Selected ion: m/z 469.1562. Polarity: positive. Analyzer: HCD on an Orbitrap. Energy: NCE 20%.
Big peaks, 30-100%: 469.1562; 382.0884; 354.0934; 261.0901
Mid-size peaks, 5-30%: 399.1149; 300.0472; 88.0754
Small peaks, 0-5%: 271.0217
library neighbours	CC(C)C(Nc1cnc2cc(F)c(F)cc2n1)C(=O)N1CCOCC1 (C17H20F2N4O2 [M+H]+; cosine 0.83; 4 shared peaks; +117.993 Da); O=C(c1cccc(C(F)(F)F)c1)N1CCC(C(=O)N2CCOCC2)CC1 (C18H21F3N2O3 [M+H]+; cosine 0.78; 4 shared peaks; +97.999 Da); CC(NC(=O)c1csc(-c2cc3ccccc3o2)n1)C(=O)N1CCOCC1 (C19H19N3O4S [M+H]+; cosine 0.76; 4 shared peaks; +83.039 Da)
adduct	[M+H]+
formula	C20H28N4O5S2
neutral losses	C4H9NO (morpholine) to 382.0884
smiles	c1c(-c2noc(C(C)C)n2)sc(C)c1S(=O)(=O)N1CCC(C(=O)N2CCOCC2)CC1
